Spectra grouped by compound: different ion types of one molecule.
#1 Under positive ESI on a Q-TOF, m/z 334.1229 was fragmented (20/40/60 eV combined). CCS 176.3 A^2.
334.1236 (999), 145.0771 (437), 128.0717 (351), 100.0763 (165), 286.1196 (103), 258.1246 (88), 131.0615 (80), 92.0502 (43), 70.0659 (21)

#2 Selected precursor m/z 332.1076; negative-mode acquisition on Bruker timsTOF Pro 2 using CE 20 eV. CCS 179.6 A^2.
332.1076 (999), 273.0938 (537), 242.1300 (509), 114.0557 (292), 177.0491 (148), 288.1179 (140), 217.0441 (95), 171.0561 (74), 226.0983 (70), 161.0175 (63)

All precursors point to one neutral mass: 333.1156 from 334.1229 as [M+H]+, 333.1149 from 332.1076 as [M-H]-.
1. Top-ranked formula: C16H19N3O3S
2. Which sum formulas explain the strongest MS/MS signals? from the [M+H]+ precursor, 286.1196 C15H16N3O3+; 258.1246 C14H16N3O2+; 145.0771 C9H9N2+; 128.0717 C6H10NO2+; 100.0763 C5H10NO+
3. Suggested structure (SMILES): CSCc1nc2ccccc2n1CC(=O)N1CCCC1C(=O)O
